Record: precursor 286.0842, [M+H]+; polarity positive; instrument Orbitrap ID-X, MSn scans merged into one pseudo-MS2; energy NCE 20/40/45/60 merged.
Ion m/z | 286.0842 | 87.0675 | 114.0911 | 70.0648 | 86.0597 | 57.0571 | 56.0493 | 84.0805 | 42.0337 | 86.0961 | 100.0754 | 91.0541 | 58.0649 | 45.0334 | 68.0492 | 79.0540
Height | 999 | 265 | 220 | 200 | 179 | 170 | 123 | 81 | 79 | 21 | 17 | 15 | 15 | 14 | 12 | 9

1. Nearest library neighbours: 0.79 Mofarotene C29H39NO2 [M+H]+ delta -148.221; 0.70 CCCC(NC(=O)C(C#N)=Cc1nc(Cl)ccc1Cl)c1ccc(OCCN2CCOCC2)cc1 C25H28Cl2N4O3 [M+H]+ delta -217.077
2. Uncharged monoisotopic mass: 285.0768
3. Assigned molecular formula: C13H16ClNO4
4. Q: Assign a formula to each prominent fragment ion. 114.0911 C6H12NO+; 87.0675 C4H9NO+; 70.0648 C4H8N+
5. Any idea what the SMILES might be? O=C(O)c1ccc(OCCN2CCOCC2)c(Cl)c1
